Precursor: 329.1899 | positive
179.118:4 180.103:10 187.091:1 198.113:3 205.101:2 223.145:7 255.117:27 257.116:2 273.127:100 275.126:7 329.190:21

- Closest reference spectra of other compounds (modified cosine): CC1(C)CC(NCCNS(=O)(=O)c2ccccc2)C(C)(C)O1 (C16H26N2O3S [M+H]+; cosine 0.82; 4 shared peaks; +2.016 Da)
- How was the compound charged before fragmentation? [M+H]+
- Determine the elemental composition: C16H28N2O3S
- Report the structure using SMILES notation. CC(C)(C)S(=O)CCNC(=O)C1CCCN(C(=O)C2CC2)C1
- Which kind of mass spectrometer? Bruker timsTOF Pro 2
- CE: 20 eV
- CCS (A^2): 173.1
